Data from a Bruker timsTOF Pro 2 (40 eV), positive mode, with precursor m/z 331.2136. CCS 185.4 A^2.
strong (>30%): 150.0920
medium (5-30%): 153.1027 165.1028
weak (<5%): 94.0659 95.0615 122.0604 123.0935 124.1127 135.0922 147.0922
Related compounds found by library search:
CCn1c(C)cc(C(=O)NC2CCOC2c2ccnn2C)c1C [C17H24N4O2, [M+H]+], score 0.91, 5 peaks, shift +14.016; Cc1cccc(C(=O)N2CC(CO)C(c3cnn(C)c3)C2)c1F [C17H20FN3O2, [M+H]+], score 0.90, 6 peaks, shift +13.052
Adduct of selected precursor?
[M+H]+
Possible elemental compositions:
C18H26N4O2 (+2.3 ppm), C17H30O6 (+6.3 ppm), C13H24F2N8 (-8.7 ppm); 20 CHNOPSFCl formulas within 10 ppm
Formula:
C18H26N4O2
Assigned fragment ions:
165.1028 C9H13N2O+, 153.1027 C8H13N2O+, 150.0920 C9H12NO+, 122.0604 C7H8NO+
Q: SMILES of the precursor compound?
CCn1c(C)cc(C(=O)NCC2CCOC2c2cnn(C)c2)c1C
So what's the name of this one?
rac-1-ethyl-2,5-dimethyl-N-{[(2R,3S)-2-(1-methyl-1H-pyrazol-4-yl)oxolan-3-yl]methyl}-1H-pyrrole-3-carboxamide
